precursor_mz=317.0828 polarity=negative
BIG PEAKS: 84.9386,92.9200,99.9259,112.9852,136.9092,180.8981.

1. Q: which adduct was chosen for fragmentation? [M+Cl]-
2. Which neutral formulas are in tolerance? C14H19ClN2O2 (-0.4 ppm), C9H20Cl2N6 (+2.7 ppm), C8H14N10S (+3.7 ppm), C10H20FN2O4P (-3.8 ppm); 12 CHNOPSFCl formulas within 5 ppm
3. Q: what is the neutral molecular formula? C14H19ClN2O2
4. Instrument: Orbitrap ID-X
5. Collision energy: merged NCE 15/20/60
